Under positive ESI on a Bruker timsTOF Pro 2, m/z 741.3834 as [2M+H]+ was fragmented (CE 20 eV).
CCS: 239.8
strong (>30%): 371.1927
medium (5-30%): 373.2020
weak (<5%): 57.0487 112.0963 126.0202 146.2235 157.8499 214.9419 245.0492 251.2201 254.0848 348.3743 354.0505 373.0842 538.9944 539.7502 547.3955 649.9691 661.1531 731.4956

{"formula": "C19H25F3N2O2", "rdbe": "7"}
